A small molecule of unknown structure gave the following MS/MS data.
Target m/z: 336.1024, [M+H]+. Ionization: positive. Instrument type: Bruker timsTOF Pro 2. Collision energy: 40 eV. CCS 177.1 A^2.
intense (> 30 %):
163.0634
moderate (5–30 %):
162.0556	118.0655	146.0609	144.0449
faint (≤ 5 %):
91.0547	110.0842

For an [M+H]+ ion, the uncharged species has mass 336.1024 - 1.0073 = 335.0951 Da.
Formula: C15H17N3O4S, +3.4 ppm, RDBE 9 (one of 79 candidates at 10 ppm).
Top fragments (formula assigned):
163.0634 C9H9NO2+, loss of C6H9N2O2S
162.0556 C9H8NO2+, loss of C6H10N2O2S
146.0609 C9H8NO+, loss of C6H10N2O3S
144.0449 C9H6NO+, loss of C6H12N2O3S
118.0655 C8H8N+, loss of C7H10N2O4S
Fragment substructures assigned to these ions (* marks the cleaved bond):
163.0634 *N1CCc2cc(C(=O)O)ccc21
162.0556 *N1CCc2cc(C(=O)O)ccc21
146.0609 *C(=O)c1ccc2c(c1)CCN2*
144.0449 *C(=O)c1ccc2c(c1)CCN2*
Structure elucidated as C1Cc2cc(C(=O)O)ccc2N1S(=O)(=O)c1c[nH]c(C(C)C)n1; its formula is C15H17N3O4S.
